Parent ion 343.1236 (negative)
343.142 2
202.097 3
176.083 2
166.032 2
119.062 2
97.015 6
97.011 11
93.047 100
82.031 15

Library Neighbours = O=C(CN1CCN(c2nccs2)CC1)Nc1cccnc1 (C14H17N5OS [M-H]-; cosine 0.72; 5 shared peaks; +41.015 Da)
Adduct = [M-H]-
Neutral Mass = 344.1307
Candidate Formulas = C17H20N4O2S (+0.5 ppm), C12H21ClN8S (+3.0 ppm), C13H16N10S (+8.3 ppm); 69 CHNOPSFCl formulas within 10 ppm
Formula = C17H20N4O2S
Fragments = 202.097 C11H12N3O-; 97.011 C5H5S-; 93.047 C5H5N2-; 82.031 C4H4NO-
Smiles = c1cc(C)sc1C(=O)N1CCN(CC(=O)Nc2ccncc2)CC1
Instrument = Bruker timsTOF Pro 2
Collision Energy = 40 eV
Ccs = 191.8
